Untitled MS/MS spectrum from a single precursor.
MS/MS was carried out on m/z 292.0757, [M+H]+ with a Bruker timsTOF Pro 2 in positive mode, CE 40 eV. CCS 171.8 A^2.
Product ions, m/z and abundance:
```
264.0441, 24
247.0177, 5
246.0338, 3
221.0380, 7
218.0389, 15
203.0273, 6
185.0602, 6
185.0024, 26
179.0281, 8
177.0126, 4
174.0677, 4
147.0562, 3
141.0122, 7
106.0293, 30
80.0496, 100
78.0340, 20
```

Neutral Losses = C2H4 (ethylene) to 264.0441
Formula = C13H13N3O3S
Smiles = c1ccc(C(=O)Nc2nc(C)c(C(=O)OCC)s2)cn1
Name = ethyl 4-methyl-2-(pyridine-3-amido)-1,3-thiazole-5-carboxylate
